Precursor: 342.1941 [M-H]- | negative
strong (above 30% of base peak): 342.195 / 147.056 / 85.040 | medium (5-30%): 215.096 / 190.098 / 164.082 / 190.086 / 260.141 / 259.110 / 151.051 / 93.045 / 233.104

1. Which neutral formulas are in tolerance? C18H25N5O2 (+1.6 ppm), C11H30N5O5P (+8.5 ppm), C16H24F3N5 (+8.7 ppm); 29 CHNOPSFCl formulas within 10 ppm
2. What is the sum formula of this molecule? C18H25N5O2
3. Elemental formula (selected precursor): C18H24N5O2-
4. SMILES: n1c(C2CCCCC2)noc1C(C)NC(=O)CCC1(CCC#C)N=N1
5. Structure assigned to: 3-[3-(but-3-yn-1-yl)-3H-diazirin-3-yl]-N-[1-(3-cyclohexyl-1,2,4-oxadiazol-5-yl)ethyl]propanamide
6. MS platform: Bruker timsTOF Pro 2
7. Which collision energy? 20/40/60 eV combined
8. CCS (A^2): 190.3
